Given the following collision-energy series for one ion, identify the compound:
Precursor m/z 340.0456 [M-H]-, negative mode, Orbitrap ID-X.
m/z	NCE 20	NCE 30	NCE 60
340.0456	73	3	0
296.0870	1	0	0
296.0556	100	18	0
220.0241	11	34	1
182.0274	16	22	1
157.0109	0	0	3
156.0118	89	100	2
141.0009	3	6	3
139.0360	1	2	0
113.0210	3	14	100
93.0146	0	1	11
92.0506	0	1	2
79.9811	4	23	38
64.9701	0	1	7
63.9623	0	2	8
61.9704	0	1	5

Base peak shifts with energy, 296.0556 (C14H12F2NO2S-) first, then 113.0210 (C6H3F2-) at the top of the ramp.
Chemical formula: C15H13F2NO4S
Identify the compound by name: 3-{[1-(2,5-difluorophenyl)ethyl]sulfamoyl}benzoic acid
Compound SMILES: CC(NS(=O)(=O)c1cccc(C(=O)O)c1)c1cc(F)ccc1F
